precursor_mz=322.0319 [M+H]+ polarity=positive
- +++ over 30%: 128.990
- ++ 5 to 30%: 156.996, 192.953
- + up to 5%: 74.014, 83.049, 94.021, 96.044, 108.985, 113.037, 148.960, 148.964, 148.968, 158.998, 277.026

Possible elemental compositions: C7H8ClF4N5O3 (-1.7 ppm), C12H13ClFNO4S (+2.6 ppm), C10H15ClF3NOS2 (+3.3 ppm), C13H8FN3O4S (+8.3 ppm), C9H13ClN5O2PS (+9.4 ppm); 83 CHNOPSFCl formulas within 10 ppm
What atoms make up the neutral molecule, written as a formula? C12H13ClFNO4S
The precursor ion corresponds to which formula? C12H14ClFNO4S+
What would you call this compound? rac-(3R,4R)-1-(3-chloro-5-fluorobenzenesulfonyl)-4-methylpyrrolidine-3-carboxylic acid
Can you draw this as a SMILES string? CC1CN(S(=O)(=O)c2cc(F)cc(Cl)c2)CC1C(=O)O
MS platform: Bruker timsTOF Pro 2
Collision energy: 40 eV
Collision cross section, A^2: 164.3
